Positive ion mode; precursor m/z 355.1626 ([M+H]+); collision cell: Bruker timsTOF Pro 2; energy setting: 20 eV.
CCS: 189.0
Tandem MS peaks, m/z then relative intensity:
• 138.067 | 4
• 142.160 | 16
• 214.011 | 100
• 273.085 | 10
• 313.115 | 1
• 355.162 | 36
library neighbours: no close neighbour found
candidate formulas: C16H26N4OS2 (+1.5 ppm), C21H20F2N2O (+2.7 ppm), C24H19FN2 (+5.9 ppm), C17H27N2O2PS (+6.3 ppm), C14H26O10 (+7.7 ppm); 61 CHNOPSFCl formulas within 10 ppm
formula: C16H26N4OS2
precursor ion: C16H27N4OS2+
groups: amide; thioether
smiles: CC(C)N(C(=O)CSc1nnc(NC2CC2)s1)C1CCCCC1
